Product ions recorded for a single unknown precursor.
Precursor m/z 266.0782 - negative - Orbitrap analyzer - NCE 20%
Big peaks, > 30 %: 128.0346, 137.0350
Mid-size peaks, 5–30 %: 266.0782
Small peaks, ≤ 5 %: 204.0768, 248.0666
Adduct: [M-H]-. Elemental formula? C11H13N3O5. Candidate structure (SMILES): [O-][N+](=O)c1ccc(NC(=O)CCC(N)C(=O)O)cc1.
